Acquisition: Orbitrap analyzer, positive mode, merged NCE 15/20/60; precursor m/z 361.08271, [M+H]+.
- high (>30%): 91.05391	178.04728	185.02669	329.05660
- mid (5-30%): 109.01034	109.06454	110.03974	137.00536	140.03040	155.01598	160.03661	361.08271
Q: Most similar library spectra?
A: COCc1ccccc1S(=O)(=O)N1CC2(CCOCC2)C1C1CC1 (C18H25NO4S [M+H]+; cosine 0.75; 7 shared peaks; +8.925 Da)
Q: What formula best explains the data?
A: C15H15F3N2O3S
Q: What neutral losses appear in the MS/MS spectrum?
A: CH4O (methanol) to 329.05660
Q: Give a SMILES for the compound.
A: COCc1ccccc1S(=O)(=O)NCc1cccc(C(F)(F)F)n1
